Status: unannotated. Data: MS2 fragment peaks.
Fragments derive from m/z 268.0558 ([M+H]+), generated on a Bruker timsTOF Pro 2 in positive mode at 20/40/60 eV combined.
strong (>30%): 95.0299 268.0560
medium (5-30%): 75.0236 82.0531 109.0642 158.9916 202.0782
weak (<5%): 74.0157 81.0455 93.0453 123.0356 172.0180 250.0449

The [M+H]+ assignment implies a neutral mass of 268.0558 - 1.0073 = 267.0485 Da.
34 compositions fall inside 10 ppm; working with C11H10FN3O2S (+2.8 ppm; RDBE 8).
MS2 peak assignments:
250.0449 C11H9FN3OS+, loss of water (H2O)
158.9916 C6H4FO2S+, loss of C5H7N3
95.0299 C6H4F+, loss of C5H7N3O2S
Conclusion: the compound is Cc1ccnc(NS(=O)(=O)c2cccc(F)c2)n1, formula C11H10FN3O2S.
